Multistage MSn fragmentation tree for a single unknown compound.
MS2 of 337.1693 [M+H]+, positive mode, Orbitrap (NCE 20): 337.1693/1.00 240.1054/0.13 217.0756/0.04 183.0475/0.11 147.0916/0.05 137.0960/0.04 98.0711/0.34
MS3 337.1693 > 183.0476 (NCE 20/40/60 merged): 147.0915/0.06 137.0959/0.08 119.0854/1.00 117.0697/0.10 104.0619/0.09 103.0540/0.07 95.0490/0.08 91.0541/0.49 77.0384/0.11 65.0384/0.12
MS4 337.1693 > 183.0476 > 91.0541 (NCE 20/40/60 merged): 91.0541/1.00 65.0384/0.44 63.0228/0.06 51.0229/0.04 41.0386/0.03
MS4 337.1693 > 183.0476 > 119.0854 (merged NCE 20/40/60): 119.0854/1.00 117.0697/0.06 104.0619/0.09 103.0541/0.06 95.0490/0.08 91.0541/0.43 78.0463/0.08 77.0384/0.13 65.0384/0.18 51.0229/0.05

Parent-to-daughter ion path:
C16H25N4O2S+ -(C7H14N4)-> C9H11O2S+ -(O2S)-> C9H11+
Question: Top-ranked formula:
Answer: C16H24N4O2S
Question: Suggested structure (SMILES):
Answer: Cc1cc(C)cc(C)c1S(=O)(=O)NCC(C)n1nc(C)nc1C
